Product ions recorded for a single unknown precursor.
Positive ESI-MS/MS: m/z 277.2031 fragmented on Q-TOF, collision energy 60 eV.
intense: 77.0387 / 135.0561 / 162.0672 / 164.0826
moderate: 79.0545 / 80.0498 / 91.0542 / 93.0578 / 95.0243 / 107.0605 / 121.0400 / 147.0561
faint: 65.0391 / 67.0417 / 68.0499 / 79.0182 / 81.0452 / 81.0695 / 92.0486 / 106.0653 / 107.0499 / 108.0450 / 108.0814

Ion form [M+H]+; neutral M computed as 277.2031 - 1.0073 = 276.1958.
Of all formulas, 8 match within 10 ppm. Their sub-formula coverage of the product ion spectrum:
C12H25FN4O2 -1.2 ppm, 6%
C15H24N4O +2.9 ppm, 94%
C8H21FN10 +8.5 ppm, 19%
Result: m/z 135.0561 explained (C7H7N2O+, C15H24N4O); not explained (C8H21FN10).
Given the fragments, C15H24N4O is the most plausible formula (+2.9 ppm; RDBE 6).
Formulas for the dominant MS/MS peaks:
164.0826 C8H10N3O+, loss of C7H15N
162.0672 C8H8N3O+, loss of C7H17N
135.0561 C7H7N2O+, loss of C8H18N2
79.0545 C6H7+, loss of C9H18N4O
77.0387 C6H5+, loss of C9H20N4O
Annotated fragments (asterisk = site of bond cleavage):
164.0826 *C(=O)c1cc(C2CCNC2)n[nH]1
162.0672 *C(=O)c1cc(C2CCNC2)n[nH]1
79.0545 *C1CCC(*)CC1
Thus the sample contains 3-(pyrrolidin-3-yl)-N-[(1r,4r)-4-methylcyclohexyl]-1H-pyrazole-5-carboxamide (C15H24N4O), drawn as CC1CCC(NC(=O)c2cc(C3CCNC3)n[nH]2)CC1.
